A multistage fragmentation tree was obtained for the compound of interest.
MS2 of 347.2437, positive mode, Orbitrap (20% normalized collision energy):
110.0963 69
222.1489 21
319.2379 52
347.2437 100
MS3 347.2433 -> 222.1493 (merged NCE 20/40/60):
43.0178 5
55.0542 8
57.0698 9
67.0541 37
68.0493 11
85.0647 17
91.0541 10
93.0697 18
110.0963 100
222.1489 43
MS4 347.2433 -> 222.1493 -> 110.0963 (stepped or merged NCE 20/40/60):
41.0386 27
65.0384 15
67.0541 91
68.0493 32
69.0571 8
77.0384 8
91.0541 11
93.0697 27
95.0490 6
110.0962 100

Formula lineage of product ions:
C19H31N4O2+ -(C6H11N3)-> C13H20NO2+ -(C6H8O2)-> C7H12N+
Adduct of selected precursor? [M+H]+
Formula: C19H30N4O2
In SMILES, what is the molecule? n1nc(C(C)(C)C)cn1C1CC2CCC(C1)N2C(=O)C1CCOCC1
